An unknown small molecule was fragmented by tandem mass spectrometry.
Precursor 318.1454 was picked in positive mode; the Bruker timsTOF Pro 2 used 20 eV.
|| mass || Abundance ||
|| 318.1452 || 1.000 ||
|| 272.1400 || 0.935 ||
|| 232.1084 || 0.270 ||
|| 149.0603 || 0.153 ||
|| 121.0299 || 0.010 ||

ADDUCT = [M+H]+
FORMULA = C16H19N3O4
GROUPS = carboxylic acid, amide, benzene ring, pyrazole
SMILES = CCOc1ccc(C(=O)Nc2cnn(C(C)(C)C(=O)O)c2)cc1
